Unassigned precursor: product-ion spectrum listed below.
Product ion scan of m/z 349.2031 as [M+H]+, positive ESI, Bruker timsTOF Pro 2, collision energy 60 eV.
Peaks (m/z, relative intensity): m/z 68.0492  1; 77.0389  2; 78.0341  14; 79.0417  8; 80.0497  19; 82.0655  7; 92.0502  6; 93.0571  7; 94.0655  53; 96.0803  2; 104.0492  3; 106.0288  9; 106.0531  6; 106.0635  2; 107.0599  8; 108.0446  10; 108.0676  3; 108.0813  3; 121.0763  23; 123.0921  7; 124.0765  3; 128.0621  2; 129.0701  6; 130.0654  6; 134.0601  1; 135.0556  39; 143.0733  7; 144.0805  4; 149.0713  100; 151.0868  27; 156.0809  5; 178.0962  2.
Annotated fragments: 149.0713 C8H9N2O+, 135.0556 C7H7N2O+, 94.0655 C6H8N+. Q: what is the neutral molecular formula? C21H24N4O. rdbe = 12. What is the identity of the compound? 5-[4-(1H-indol-2-yl)piperidine-1-carbonyl]-N,N-dimethylpyridin-2-amine. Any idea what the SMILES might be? C1CN(C(=O)c2ccc(N(C)C)nc2)CCC1c1cc2ccccc2[nH]1.
